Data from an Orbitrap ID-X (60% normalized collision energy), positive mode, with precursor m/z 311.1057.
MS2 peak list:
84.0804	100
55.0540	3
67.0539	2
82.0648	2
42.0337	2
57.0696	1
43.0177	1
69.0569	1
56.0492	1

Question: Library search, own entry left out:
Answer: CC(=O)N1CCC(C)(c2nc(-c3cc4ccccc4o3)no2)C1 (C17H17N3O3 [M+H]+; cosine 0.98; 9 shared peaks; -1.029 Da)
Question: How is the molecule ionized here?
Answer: [M+H]+
Question: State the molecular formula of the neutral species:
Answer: C14H18N2O4S
Question: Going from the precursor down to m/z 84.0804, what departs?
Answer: C9H9NO4S
Question: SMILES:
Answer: COC(=O)c1csc(NC(=O)C2(C)CCN(C(C)=O)C2)c1
